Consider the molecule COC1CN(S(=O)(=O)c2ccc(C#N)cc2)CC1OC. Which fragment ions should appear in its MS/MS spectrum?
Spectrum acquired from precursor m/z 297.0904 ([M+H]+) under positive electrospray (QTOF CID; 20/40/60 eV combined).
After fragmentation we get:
LARGE, over 30%: [98.0604 [C5H8NO+],102.0342 [C7H4N+],233.0385 [C11H9N2O2S+]]
MEDIUM, 5 to 30%: [83.0371 [C4H5NO+],130.0402,165.9961 [C7H4NO2S+],265.0645 [C12H13N2O3S+],297.0898 [C13H17N2O4S+]]
SMALL, up to 5%: [68.0505 [C4H6N+],75.0235 [C6H3+],76.0189,157.0222]
